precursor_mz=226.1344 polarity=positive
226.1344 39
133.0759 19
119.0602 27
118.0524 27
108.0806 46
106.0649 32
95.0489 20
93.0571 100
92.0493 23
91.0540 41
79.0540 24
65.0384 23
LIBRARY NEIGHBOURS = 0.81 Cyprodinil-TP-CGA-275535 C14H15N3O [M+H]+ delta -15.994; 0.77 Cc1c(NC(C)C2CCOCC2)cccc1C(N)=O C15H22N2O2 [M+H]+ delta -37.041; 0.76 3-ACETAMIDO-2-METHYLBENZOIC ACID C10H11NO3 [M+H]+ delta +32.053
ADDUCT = [M+H]+
NEUTRAL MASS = 225.1266
CANDIDATE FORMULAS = C14H15N3 (+2.3 ppm), C11H16FN3O (-2.7 ppm)
FORMULA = C14H15N3
CLASS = Aniline and substituted anilines
SMILES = Cc1cc(C2CC2)nc(Nc2ccccc2)n1
NAME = Cyprodinil
INSTRUMENT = Orbitrap ID-X
COLLISION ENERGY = NCE 60%
